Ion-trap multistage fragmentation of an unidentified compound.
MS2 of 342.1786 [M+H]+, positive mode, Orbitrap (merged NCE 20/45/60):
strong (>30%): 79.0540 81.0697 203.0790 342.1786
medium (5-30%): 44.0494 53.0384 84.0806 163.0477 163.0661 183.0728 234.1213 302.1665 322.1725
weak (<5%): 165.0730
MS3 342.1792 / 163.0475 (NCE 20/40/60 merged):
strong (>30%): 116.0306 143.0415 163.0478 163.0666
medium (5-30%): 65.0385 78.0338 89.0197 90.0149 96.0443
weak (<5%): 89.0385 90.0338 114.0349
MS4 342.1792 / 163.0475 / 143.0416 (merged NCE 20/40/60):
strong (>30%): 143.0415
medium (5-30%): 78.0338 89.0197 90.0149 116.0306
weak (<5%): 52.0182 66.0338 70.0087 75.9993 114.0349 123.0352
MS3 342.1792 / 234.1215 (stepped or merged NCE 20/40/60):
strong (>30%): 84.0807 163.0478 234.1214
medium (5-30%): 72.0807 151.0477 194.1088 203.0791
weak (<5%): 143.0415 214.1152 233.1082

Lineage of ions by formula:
C17H23F3N3O+, minus C11H17NO gives C6H6F3N2+, minus FH gives C6H5F2N2+
C17H23F3N3O+, minus C7H8O gives C10H15F3N3+
1. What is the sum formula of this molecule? C17H22F3N3O
2. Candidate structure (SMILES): C#CCCCCC(=O)N(C)CC1CCc2nc(C(F)(F)F)cn2C1
